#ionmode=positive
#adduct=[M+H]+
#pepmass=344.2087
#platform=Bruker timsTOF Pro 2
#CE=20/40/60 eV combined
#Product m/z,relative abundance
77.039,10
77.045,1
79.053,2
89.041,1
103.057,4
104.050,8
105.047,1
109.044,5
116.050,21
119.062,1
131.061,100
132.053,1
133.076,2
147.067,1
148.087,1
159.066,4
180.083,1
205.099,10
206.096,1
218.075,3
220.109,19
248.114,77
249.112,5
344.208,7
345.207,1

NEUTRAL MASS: 343.2008
FORMULA: C18H25N5O2
SMILES: CC(OC1CCCCCC1)C(=O)NCc1ccc(-c2nnn[nH]2)cc1
